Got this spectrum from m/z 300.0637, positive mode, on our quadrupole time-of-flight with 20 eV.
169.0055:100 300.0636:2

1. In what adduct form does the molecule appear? [M+H]+
2. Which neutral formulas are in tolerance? C12H14FN3OS2 (+0.6 ppm), C12H6FN7O2 (-0.9 ppm), C13H14ClNO5 (+1.2 ppm), C11H16ClF2NO2S (+2.0 ppm), C20H7F2N (+5.9 ppm); 53 CHNOPSFCl formulas within 10 ppm
3. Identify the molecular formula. C13H14ClNO5
4. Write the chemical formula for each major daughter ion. 169.0055 C8H6ClO2+
5. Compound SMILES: COc1cccc(Cl)c1C(=O)N1CCOC(C(=O)O)C1
